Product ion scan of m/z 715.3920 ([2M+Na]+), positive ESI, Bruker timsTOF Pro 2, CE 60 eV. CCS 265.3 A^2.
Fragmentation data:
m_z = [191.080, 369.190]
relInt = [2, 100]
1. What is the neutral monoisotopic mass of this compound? 346.2005
2. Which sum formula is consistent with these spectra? C18H26N4O3
3. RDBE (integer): 8
4. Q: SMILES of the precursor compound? C1CCCCC1(C#N)CC(=O)N1CC(N2CC(C(=O)NC)CC2=O)C1
